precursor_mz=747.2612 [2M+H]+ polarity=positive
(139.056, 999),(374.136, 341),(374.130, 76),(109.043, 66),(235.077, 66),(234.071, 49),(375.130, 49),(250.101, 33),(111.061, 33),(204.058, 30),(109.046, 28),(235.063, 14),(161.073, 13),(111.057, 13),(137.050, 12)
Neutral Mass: 373.1260
Formula: C19H20FN3O2S
Groups: methoxy; thioether; benzene ring; aryl fluoride
Smiles: CCn1c(SCc2cc(F)ccc2OC)nnc1-c1ccccc1OC
Instrument: Bruker timsTOF Pro 2
Collision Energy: 60 eV
Ccs: 265.6
